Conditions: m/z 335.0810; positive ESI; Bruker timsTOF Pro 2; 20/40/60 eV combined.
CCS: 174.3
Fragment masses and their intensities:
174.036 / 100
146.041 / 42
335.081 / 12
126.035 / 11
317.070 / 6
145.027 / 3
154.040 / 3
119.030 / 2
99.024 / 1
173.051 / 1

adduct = [M+H]+
formula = C17H10F4N2O
smiles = O=C(Nc1ccc(C(F)(F)F)cc1)c1cc(F)cc2cccnc12
